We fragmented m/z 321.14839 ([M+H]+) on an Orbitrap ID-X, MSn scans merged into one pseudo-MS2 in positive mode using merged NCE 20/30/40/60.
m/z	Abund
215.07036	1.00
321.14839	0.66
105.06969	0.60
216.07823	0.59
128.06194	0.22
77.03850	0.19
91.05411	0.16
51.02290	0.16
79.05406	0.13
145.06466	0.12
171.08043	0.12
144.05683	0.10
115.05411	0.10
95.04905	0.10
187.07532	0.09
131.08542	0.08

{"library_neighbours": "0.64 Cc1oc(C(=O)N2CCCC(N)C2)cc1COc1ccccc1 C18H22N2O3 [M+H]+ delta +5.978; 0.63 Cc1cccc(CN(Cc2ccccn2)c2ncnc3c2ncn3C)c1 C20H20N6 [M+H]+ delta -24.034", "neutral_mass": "320.1412", "candidate_formulas": "C21H20O3 (-0.4 ppm), C8H23Cl2FN8 (+1.4 ppm), C13H24N2O5S (+1.6 ppm), C16H21ClN4O (+2.3 ppm), C8H19F3N6O4 (-2.7 ppm); 22 CHNOPSFCl formulas within 5 ppm", "formula": "C21H20O3", "rdbe": "12", "smiles": "Cc1cccc(COc2cc(C)cc3oc(=O)c4c(c23)CCC4)c1"}
